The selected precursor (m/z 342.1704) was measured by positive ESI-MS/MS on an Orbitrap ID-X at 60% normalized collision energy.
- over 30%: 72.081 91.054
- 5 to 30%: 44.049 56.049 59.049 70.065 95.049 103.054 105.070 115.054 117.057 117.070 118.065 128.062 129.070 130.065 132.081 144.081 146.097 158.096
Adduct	[M+H]+
Neutral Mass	341.1627
Precursor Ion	C20H24NO4+
Fragments	132.081 C9H10N+; 117.070 C9H9+; 105.070 C8H9+; 91.054 C7H7+; 72.081 C4H10N+
Diagnostic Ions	91.054 = benzyl/tropylium
Formula	C20H23NO4
Rdbe	10
Groups	carboxylic acid; tertiary amine; benzene ring; morpholine
Smiles	c1(C(=O)O)cccc(OCCN2CC(C)OC(c3ccccc3)C2)c1
